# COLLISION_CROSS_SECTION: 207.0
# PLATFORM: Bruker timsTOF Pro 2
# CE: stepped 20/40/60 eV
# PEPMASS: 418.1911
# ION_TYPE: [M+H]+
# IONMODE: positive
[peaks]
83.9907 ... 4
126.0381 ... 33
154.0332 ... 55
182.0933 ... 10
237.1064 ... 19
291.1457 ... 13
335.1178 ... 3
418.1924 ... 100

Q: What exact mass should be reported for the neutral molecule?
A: 417.1835
Q: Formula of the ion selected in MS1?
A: C20H28N5O3S+
Q: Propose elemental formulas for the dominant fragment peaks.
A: 291.1457 C14H19N4O3+; 237.1064 C12H17N2OS+; 182.0933 C8H12N3O2+; 154.0332 C7H8NOS+; 126.0381 C6H8NS+
Q: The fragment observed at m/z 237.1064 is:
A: C12H17N2OS+
Q: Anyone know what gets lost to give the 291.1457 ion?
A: C6H9NS
Q: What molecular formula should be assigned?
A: C20H27N5O3S
Q: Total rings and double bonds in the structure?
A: 10
Q: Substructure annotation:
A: amide; aniline nitrogen; piperidine; morpholine; thiazole
Q: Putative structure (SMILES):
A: CC(C)c1ncc(C(=O)N2CCCC(n3ncc(N4CCOCC4)cc3=O)C2)s1
